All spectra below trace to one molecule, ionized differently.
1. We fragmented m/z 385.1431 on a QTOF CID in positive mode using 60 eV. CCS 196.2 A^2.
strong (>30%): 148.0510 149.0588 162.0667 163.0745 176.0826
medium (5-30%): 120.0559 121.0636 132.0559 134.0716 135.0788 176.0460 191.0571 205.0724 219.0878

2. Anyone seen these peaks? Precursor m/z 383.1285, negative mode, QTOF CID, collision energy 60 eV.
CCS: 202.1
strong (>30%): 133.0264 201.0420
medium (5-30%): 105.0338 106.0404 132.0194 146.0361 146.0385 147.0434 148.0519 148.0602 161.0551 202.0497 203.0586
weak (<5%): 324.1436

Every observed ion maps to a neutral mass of 384.1358 from 385.1431 as [M+H]+; 384.1358 from 383.1285 as [M-H]-.
formula: C20H21ClN4O2
fragments: from the [M-H]- precursor, 201.0420 C9H5N4O2-, 146.0361 C7H4N3O-, 132.0194 C6H2N3O-, 106.0404 C5H4N3-, 105.0338 C7H5O-
smiles: Cn1cnc2[nH]c(=O)cc(C(=O)N3CCC(c4ccc(Cl)cc4)C3(C)C)c21
